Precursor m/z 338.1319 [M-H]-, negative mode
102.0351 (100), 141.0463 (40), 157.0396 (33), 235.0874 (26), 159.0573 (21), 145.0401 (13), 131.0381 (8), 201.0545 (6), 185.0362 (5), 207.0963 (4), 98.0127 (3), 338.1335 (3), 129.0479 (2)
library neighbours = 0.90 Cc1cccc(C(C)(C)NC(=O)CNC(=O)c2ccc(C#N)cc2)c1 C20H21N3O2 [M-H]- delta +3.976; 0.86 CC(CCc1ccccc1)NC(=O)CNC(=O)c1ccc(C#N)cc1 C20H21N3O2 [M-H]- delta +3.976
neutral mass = 339.1383
candidate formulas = C21H22ClNO (+0.5 ppm), C19H18FN3O2 (+2.6 ppm), C18H23ClFNO2 (-2.8 ppm), C15H24ClF2NO3 (-6.2 ppm), C10H21F4N3O5 (-7.5 ppm); 51 CHNOPSFCl formulas within 10 ppm
formula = C19H18FN3O2
precursor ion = C19H17FN3O2-
smiles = c1(F)ccc(C(C)(C)NC(=O)CNC(=O)c2ccc(C#N)cc2)cc1
name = 2-[(4-cyanophenyl)formamido]-N-[2-(4-fluorophenyl)propan-2-yl]acetamide
instrument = Bruker timsTOF Pro 2
collision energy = 40 eV
ccs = 191.4
